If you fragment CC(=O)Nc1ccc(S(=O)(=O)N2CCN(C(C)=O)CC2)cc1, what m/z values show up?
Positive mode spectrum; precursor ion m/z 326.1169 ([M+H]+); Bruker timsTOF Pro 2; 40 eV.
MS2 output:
strong (>30%): 85.076 [C4H9N2+] 108.045 [C6H6NO+] 134.061 [C8H8NO+] 198.023 [C8H8NO3S+]
medium (5-30%): 65.039 92.050 [C6H6N+] 93.034 [C6H5O+] 136.076 [C8H10NO+] 150.055 156.012 [C6H6NO2S+] 162.067 284.107 [C12H18N3O3S+]
